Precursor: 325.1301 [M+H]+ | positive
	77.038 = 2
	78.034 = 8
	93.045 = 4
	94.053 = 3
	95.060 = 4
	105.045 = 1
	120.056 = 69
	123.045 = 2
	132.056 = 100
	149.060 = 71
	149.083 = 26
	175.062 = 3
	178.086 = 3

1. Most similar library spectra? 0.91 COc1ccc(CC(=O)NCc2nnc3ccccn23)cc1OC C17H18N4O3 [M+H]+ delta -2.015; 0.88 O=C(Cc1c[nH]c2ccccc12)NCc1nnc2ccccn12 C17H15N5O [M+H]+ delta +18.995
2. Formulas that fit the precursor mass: C17H16N4O3 (+1.8 ppm), C17H24O2S2 (+3.2 ppm), C14H20ClF3N2O (+3.7 ppm), C13H20F3N2O2P (+4.2 ppm), C17H19ClF2N2 (+7.2 ppm); 49 CHNOPSFCl formulas within 10 ppm
3. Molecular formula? C17H16N4O3
4. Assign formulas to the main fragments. 178.086 C10H12NO2+; 149.083 C7H9N4+; 149.060 C9H9O2+; 132.056 C7H6N3+; 120.056 C6H6N3+
5. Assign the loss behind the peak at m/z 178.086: C7H5N3O
6. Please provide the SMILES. O=C(Cc1ccc2c(c1)OCCO2)NCc1nnc2ccccn12
7. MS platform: Bruker timsTOF Pro 2
8. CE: 40 eV
9. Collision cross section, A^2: 177.6
